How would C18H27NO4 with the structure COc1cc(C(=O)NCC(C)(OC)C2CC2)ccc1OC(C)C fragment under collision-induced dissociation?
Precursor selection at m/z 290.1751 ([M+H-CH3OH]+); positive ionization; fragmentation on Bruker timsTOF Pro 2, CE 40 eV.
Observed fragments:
151.040 : 1.00
123.045 : 0.23
108.022 : 0.05
77.039 : 0.02
